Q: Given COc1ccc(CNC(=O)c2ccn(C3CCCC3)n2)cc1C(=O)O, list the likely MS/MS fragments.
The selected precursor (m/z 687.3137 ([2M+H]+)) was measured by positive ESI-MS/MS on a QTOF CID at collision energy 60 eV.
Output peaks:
165.056 | 100 (C9H9O3+); 133.029 | 9 (C8H5O2+); 326.150 | 6 (C18H20N3O3+); 163.087 | 3 (C9H11N2O+)
